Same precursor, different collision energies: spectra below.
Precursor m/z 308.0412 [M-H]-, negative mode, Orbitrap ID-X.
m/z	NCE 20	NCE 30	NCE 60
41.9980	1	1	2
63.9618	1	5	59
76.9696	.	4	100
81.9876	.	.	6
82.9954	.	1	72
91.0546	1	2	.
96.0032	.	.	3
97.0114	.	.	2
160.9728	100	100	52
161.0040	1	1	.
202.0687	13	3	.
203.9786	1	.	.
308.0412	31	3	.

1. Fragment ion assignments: 82.9954 C4H3S-, 76.9696 CHO2S-, 63.9618 O2S-
2. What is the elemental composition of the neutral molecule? C14H15NO3S2
3. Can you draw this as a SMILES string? O=C(CS(=O)(=O)c1cccs1)NCCc1ccccc1
